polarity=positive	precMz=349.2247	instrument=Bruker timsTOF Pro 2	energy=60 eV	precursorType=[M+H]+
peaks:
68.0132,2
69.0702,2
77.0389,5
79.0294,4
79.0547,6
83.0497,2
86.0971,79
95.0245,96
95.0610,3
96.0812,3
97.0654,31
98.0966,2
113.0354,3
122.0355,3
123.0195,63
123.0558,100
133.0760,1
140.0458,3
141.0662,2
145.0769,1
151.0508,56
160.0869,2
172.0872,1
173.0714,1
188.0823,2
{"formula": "C18H28N4O3", "smiles": "CCOc1cnc(C(=O)NCC2(N3CCCCC3)CCOCC2)cn1"}
